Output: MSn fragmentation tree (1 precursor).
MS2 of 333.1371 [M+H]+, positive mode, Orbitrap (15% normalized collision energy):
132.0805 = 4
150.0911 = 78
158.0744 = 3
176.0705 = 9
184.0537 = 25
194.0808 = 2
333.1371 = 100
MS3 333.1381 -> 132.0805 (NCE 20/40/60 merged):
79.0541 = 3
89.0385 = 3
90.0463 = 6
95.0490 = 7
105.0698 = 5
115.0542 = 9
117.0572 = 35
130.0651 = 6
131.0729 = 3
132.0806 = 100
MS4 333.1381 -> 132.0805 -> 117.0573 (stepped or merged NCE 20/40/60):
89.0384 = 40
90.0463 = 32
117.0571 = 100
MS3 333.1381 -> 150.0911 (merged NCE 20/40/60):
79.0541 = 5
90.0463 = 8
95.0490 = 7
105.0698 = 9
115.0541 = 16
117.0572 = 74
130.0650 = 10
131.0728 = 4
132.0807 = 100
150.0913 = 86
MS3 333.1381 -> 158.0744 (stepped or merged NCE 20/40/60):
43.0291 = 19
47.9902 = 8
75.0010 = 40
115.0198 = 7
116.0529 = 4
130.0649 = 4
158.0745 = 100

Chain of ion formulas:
C16H21N4O2S+ -(C7H11N3O2S)-> C9H10N+ -(CH3)-> C8H7N+
C16H21N4O2S+ -(C7H9N3OS)-> C9H12NO+
C16H21N4O2S+ -(C10H9NO2)-> C6H12N3S+
Suggest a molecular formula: C16H20N4O2S. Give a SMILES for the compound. c1cccc2c1N(C(=O)Nc1nnc(CCCC)s1)CC2CO.
